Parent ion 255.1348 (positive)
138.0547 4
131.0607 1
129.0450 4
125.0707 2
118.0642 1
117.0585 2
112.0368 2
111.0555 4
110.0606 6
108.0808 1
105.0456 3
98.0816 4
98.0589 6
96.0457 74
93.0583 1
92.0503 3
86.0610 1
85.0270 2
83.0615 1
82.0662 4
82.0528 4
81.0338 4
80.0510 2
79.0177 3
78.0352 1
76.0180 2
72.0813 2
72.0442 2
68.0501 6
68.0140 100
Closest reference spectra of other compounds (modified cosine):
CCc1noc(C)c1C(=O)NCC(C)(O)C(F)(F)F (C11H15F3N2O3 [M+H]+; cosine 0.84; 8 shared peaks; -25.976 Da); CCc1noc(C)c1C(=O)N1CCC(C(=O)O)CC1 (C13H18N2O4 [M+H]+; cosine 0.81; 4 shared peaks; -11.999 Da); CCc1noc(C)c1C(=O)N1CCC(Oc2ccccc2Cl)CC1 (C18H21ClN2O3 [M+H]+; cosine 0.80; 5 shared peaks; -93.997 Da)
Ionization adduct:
[M+H]+
Candidate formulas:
C9H19FN2O5 (-1.1 ppm), C12H18N2O4 (+3.4 ppm), C12H18F4O (-7.3 ppm), C13H19FN2S (+8.8 ppm); 15 CHNOPSFCl formulas within 10 ppm
Formula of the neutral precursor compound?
C12H18N2O4
Note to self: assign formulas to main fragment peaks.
138.0547 C7H8NO2+; 110.0606 C6H8NO+; 98.0589 C5H8NO+; 96.0457 C5H6NO+; 82.0662 C5H8N+; 81.0338 C5H5O+; 68.0501 C4H6N+; 68.0140 C3H2NO+
Structure, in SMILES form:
CCCN(CC(=O)O)C(=O)c1c(CC)noc1C
Which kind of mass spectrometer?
Bruker timsTOF Pro 2
Collision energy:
60 eV
CCS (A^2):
156.7
